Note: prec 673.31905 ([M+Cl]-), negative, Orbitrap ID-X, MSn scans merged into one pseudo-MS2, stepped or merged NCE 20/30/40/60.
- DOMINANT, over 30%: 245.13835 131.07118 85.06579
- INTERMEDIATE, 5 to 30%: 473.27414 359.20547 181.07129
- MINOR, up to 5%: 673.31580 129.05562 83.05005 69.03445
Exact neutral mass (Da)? 638.3514
Report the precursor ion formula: C30H54ClO14-
Major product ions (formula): 245.13835 C12H21O5-, 131.07118 C6H11O3-, 85.06579 C5H9O-
Which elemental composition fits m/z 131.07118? C6H11O3-
Which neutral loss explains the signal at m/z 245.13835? C18H33ClO9
Empirical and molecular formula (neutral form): C30H54O14
In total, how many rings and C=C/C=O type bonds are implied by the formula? 4
Annotated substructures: ester, alcohol
Deduced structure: OC(COC(=O)C(OC(=O)C(OC(=O)C(OC(=O)C(O)C(C)CC)C(C)CC)C(C)CC)C(C)CC)C(O)C(O)C(O)CO
